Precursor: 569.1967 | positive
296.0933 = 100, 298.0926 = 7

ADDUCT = [2M+Na]+
FORMULA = C12H19NO4S
INSTRUMENT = Bruker timsTOF Pro 2
COLLISION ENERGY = 20 eV
CCS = 241.8
